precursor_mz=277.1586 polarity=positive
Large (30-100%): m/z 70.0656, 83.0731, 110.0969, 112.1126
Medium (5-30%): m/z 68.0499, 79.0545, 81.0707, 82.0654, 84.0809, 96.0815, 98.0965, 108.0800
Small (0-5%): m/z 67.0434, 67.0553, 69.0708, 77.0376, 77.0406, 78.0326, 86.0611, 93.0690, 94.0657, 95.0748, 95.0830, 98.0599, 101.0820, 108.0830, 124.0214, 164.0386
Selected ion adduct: [M+H]+. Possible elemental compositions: C12H22ClFN4 (-1.4 ppm), C12H24N2O3S (+2.0 ppm), C13H17FN6 (+5.3 ppm); 13 CHNOPSFCl formulas within 10 ppm. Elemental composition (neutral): C12H24N2O3S. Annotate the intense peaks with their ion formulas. 112.1126 C7H14N+; 110.0969 C7H12N+; 70.0656 C4H8N+. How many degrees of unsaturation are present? 2. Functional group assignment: sulfonamide, morpholine, long alkyl chain. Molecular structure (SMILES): C1C(C)OCCN1S(=O)(=O)N1CCCCCCC1. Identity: 1-[(2-methylmorpholin-4-yl)sulfonyl]azocane. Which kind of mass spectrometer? Bruker timsTOF Pro 2. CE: 60 eV. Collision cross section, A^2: 159.2.
